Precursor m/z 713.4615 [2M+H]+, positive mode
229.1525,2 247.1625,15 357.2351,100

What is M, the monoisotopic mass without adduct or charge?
356.2275
So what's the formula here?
C19H30F2N2O2
Structure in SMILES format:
CC(C(=O)N1CCC(C2(NC(=O)CC(C)(F)F)CC2)CC1)C1CCC1
Instrument:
Bruker timsTOF Pro 2
Collision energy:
40 eV
CCS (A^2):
259.0
